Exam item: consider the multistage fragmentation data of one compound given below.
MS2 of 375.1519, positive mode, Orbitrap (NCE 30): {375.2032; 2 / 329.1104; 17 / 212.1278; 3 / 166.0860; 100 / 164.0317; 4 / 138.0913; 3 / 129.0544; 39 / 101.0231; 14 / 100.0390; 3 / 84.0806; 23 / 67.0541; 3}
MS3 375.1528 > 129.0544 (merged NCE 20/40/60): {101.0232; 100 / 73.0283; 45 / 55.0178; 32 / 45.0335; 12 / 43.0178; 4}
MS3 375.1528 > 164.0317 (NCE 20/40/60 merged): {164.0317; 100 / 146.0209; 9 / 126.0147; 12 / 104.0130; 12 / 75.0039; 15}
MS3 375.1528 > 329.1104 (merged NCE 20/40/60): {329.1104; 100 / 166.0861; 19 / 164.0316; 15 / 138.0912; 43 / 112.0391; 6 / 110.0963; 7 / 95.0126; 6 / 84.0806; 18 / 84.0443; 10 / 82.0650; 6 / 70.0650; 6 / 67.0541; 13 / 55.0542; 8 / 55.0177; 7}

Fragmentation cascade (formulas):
C17H22F3N2O4+ -(C11H13F3N2O)-> C6H9O3+
C17H22F3N2O4+ -(C11H17NO3)-> C6H5F3NO+
C17H22F3N2O4+ -(C2H6O)-> C15H16F3N2O3+
ADDUCT: [M+H]+
FORMULA: C17H21F3N2O4
SMILES: CCOC(=O)CCC(=O)N1CCC(Oc2ccc(C(F)(F)F)cn2)CC1
